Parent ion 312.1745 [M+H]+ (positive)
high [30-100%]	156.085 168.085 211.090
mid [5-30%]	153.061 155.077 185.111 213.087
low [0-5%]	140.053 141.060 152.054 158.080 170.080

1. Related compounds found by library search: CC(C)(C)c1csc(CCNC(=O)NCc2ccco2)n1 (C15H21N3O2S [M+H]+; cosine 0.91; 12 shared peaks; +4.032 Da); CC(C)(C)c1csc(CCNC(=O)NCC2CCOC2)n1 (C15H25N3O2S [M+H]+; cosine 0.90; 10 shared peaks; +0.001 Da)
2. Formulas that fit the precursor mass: C13H19F2N7 (+0.7 ppm), C15H25N3O2S (+1.5 ppm), C13H30NO3PS (-3.8 ppm), C14H30ClNO2S (-4.4 ppm), C12H29N3O2S2 (-9.3 ppm); 24 CHNOPSFCl formulas within 10 ppm
3. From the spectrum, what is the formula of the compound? C15H25N3O2S
4. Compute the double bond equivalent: 5
5. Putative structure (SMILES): CC(C)(C)c1csc(CCNC(=O)NC2CCOCC2)n1
6. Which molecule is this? 3-[2-(4-tert-butyl-1,3-thiazol-2-yl)ethyl]-1-(oxan-4-yl)urea
7. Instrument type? Bruker timsTOF Pro 2
8. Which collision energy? 40 eV
9. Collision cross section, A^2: 177.3
